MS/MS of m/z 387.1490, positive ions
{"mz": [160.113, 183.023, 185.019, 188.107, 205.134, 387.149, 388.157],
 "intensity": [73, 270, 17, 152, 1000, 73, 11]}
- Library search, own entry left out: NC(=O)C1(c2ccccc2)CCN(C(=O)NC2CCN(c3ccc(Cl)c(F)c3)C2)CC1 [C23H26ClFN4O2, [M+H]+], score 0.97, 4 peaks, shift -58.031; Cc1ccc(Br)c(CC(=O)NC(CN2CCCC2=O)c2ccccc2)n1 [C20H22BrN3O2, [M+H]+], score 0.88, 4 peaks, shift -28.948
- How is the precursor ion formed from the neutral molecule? [M+H]+
- From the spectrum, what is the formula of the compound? C19H22N4O3S
- Which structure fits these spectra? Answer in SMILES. NC(=O)C1(c2ccccc2)CCN(C(=O)Nc2nc3c(s2)COCC3)CC1
- Which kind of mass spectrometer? Bruker timsTOF Pro 2
- Which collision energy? 20 eV
- Collision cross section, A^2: 195.5
